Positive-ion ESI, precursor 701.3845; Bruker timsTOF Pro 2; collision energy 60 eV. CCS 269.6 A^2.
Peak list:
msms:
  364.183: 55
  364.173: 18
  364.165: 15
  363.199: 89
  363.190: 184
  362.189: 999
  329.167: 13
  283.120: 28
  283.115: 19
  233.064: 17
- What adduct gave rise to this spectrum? [2M+Na]+
- Which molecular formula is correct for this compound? C17H29N3O2S
